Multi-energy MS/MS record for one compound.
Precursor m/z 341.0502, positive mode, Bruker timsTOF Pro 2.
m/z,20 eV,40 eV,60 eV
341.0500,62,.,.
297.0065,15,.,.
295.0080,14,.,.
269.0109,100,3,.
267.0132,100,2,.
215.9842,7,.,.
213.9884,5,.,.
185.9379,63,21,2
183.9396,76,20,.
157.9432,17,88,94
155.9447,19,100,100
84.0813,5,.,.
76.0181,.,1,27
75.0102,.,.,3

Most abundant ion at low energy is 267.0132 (C11H12BrN2O+); at high energy it is 155.9447 (C5H3BrN+).
ADDUCT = [M+H]+
FRAGMENTS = 295.0080 C12H12BrN2O2+, 267.0132 C11H12BrN2O+, 183.9396 C6H3BrNO+, 155.9447 C5H3BrN+, 76.0181 C5H2N+
FORMULA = C14H17BrN2O3
SMILES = CCOC(=O)C(C)N(C(=O)c1ccc(Br)cn1)C1CC1
